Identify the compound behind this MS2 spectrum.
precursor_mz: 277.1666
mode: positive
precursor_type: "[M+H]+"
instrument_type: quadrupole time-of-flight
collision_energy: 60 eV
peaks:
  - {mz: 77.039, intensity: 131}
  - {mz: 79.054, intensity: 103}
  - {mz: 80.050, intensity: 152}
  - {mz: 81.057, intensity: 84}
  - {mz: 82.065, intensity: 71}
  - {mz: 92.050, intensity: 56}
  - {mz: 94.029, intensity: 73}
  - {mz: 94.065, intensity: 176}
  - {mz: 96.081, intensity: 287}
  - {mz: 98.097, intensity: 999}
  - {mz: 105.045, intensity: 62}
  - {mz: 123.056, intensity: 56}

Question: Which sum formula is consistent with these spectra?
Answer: C14H20N4O2
Question: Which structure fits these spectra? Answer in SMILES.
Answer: CC(=O)N1CCC(CNc2ccnc(C(N)=O)c2)CC1
